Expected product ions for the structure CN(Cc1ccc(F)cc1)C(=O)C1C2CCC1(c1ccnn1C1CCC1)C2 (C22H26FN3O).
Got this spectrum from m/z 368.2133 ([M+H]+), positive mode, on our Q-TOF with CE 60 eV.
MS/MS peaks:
tall (above 30% of base peak) | 109.0451, 133.0767
medium (5-30%) | 81.0447, 106.0654, 132.0679, 145.0764, 147.0922
CCS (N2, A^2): 190.1
